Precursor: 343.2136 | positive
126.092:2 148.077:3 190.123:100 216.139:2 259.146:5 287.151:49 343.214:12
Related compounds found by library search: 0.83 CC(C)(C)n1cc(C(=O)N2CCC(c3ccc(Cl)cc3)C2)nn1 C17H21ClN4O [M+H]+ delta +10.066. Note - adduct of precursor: [M+H]+. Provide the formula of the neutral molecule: C19H26N4O2. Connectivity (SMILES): n1(C(C)(C)C)cc(C(=O)N2CCc3cc(OCCC)ccc3C2)nn1. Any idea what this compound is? 2-(1-tert-butyl-1H-1,2,3-triazole-4-carbonyl)-6-propoxy-1,2,3,4-tetrahydroisoquinoline. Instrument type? Bruker timsTOF Pro 2. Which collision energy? 20 eV. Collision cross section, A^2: 193.9.
